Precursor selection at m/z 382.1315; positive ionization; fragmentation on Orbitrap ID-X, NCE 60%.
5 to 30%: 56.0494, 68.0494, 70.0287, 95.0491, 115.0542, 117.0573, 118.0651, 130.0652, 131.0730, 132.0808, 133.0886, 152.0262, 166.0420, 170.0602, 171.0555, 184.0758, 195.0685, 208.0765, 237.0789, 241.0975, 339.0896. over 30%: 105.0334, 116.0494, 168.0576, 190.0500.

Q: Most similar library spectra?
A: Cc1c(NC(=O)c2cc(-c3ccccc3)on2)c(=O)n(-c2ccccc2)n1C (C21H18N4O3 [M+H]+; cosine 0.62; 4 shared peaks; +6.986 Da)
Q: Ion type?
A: [M+H]+
Q: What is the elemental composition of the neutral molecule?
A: C21H20ClN3O2
Q: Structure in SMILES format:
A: Cc1ccc(Cl)cc1N1CCN(C(=O)c2cc(-c3ccccc3)on2)CC1
Q: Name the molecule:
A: 1-(5-chloro-2-methylphenyl)-4-[(5-phenyl-3-isoxazolyl)carbonyl]piperazine
